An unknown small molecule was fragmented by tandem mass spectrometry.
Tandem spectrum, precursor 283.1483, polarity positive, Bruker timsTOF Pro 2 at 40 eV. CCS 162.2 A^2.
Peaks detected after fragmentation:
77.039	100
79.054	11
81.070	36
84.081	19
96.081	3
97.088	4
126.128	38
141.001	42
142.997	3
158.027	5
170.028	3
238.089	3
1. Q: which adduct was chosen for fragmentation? [M+H]+
2. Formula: C14H22N2O2S
3. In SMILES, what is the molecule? CN(C)C1CCCCC1NS(=O)(=O)c1ccccc1
